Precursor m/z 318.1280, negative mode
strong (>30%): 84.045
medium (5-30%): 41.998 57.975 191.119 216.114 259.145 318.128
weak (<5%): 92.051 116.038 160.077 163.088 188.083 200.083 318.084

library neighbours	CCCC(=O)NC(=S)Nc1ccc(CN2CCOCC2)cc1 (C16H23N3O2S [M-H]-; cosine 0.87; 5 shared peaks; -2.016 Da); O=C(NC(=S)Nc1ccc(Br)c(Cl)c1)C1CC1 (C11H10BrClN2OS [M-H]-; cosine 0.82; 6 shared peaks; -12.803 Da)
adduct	[M-H]-
neutral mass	319.1354
candidate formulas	C16H21N3O2S (-0.5 ppm), C14H23FNO4P (+1.3 ppm), C13H25ClF3NS (+1.4 ppm), C9H24ClFN5O2P (+3.9 ppm), C9H18FN9OS (+4.3 ppm); 23 CHNOPSFCl formulas within 5 ppm
formula	C16H21N3O2S
smiles	CCN(CC)C(=O)c1cccc(NC(=S)NC(=O)C2CC2)c1
instrument	Orbitrap ID-X, MSn scans merged into one pseudo-MS2
collision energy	merged NCE 15/20/40/60
